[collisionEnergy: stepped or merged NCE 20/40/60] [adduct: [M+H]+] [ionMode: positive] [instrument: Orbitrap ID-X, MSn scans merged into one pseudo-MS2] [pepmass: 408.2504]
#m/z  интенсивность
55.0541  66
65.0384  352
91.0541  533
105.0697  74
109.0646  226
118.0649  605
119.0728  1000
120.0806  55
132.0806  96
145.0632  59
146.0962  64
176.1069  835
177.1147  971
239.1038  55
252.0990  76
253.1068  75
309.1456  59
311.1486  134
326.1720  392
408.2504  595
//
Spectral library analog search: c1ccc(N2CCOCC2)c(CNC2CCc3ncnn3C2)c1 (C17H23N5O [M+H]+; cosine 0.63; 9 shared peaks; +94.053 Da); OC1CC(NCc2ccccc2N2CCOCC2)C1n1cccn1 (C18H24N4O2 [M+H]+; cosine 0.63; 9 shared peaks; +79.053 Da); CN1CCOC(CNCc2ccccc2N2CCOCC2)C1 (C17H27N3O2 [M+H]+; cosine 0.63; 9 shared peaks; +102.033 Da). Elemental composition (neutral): C22H29N7O. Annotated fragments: 177.1147 C11H15NO+; 176.1069 C11H14NO+; 119.0728 C8H9N+; 118.0649 C8H8N+; 91.0541 C7H7+. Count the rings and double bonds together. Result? 12. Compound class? Organoheterocyclic compounds > Oxazinanes > Morpholines. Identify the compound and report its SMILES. Cc1cc(N2CCOCC2)ccc1Nc1nc(NC2CCCCC2)c2[nH]cnc2n1.
